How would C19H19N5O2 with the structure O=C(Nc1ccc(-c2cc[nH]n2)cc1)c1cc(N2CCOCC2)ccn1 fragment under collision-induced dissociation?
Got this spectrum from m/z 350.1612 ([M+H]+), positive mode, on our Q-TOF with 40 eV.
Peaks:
163.087 | 100.0
332.151 | 27.9
181.098 | 6.8
135.092 | 3.4
119.060 | 2.7
92.050 | 2.5
133.077 | 2.2
CCS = 179.0
